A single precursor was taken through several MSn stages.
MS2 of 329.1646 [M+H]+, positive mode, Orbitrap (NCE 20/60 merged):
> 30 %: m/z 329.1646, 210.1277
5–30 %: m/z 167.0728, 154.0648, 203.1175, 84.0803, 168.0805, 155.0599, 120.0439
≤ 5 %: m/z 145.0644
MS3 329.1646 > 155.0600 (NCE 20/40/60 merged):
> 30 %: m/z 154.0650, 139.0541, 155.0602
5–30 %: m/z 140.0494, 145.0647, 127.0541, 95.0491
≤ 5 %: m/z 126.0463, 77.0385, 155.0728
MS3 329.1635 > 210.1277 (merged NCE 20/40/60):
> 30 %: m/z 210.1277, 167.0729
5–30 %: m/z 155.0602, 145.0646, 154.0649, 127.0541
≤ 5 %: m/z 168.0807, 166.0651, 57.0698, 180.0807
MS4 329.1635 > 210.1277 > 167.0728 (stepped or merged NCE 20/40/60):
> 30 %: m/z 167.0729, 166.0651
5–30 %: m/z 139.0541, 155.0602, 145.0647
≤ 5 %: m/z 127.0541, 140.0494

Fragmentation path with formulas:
C22H21N2O+ -(C12H14O)-> C10H7N2+
formula	C22H20N2O
smiles	CCCCc1nc2ccccc2c(=O)n1-c1ccc2ccccc2c1
